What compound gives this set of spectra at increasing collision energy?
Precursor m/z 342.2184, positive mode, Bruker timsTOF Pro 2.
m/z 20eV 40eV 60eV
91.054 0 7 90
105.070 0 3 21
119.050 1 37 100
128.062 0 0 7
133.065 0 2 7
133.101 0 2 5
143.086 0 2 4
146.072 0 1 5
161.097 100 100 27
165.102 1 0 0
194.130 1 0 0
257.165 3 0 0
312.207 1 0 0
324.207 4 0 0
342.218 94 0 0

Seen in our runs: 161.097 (C11H13O+) tops the low-energy scan, 119.050 (C8H7O+) tops the high-energy scan.
{"adduct": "[M+H]+", "fragments": "161.097 C11H13O+; 119.050 C8H7O+; 105.070 C8H9+; 91.054 C7H7+", "formula": "C20H27N3O2", "smiles": "CCn1ccnc1C1OCCC1NCc1cccc2c1OC(C)(C)C2", "name": "(2S,3S)-N-[(2,2-dimethyl-2,3-dihydro-1-benzofuran-7-yl)methyl]-2-(1-ethyl-1H-imidazol-2-yl)oxolan-3-amine"}
